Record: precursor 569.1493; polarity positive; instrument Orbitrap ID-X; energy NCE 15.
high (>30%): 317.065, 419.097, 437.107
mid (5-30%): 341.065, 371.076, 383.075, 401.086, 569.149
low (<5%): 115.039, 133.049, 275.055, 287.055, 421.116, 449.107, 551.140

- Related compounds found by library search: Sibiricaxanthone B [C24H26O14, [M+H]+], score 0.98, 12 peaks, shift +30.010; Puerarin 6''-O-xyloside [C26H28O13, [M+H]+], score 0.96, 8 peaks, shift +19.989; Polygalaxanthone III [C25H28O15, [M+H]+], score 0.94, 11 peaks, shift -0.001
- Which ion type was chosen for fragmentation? [M+H]+
- Mass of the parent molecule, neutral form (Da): 568.1428
- So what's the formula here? C25H28O15
- Class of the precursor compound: Organoheterocyclic compounds > Benzopyrans
- Natural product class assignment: Shikimates and Phenylpropanoids; Xanthones; Plant xanthones
- Common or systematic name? Polygalaxanthone XI
- Molecular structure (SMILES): COc1cc2c(=O)c3c(O)c(C4OC(CO)C(O)C(O)C4OC4OCC(O)(CO)C4O)c(O)cc3oc2cc1O
- Occurrence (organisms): Polygala tenuifolia
